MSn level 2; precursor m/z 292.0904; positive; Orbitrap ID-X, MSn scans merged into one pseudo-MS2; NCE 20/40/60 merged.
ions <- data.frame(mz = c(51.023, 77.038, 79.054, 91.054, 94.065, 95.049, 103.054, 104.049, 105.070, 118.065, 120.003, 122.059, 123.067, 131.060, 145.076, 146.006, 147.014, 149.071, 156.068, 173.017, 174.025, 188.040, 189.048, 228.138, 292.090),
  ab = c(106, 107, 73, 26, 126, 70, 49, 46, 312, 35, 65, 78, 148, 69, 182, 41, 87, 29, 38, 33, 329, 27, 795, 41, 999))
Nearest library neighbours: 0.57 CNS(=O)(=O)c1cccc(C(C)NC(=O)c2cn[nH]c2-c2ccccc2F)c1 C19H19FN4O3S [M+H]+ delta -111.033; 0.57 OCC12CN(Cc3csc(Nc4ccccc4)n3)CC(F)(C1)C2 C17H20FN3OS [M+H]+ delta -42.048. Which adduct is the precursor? [M+H-2H2O]+. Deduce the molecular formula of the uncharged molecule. C17H17N3O2S. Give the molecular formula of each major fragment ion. 189.048 C10H9N2S+; 174.025 C9H6N2S+; 131.060 C8H7N2+; 104.049 C7H6N+; 94.065 C6H8N+; 79.054 C6H7+; 77.038 C6H5+; 51.023 C4H3+. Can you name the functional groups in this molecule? amide, alcohol, benzene ring, thiazole. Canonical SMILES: OC(CNC(=O)c1csc(-c2ccccc2)n1)c1cccn1C.
